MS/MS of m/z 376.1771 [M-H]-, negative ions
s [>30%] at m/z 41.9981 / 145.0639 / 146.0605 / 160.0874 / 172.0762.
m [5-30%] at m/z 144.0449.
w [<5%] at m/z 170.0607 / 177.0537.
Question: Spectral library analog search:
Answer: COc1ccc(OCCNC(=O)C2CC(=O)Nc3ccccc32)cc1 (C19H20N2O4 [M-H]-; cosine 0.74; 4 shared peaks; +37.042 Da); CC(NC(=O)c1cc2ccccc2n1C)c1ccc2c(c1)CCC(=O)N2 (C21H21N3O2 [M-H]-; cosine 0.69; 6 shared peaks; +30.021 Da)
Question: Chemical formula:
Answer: C21H23N5O2
Question: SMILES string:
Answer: Cc1nc2c(cc1C(=O)NC(C)c1ccc3c(c1)CCC(=O)N3)c(C)nn2C
Question: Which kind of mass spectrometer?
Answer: Orbitrap ID-X
Question: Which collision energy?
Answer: NCE 60%
